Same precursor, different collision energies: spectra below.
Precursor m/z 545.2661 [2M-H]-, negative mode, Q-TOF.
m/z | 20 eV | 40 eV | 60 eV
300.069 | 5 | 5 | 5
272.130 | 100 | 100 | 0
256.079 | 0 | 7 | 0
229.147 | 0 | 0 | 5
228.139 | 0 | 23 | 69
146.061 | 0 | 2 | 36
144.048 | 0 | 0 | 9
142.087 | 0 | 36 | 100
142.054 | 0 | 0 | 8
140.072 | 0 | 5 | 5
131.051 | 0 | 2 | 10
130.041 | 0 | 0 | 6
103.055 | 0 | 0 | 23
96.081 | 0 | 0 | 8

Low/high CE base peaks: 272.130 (C16H18NO3-) / 142.087 (C7H12NO2-).
1. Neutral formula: C16H19NO3
2. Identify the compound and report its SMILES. CC1CN(C(=O)C2Cc3ccccc32)CC1(C)C(=O)O
3. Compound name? rac-(3R,4R)-1-{bicyclo[4.2.0]octa-1,3,5-triene-7-carbonyl}-3,4-dimethylpyrrolidine-3-carboxylic acid
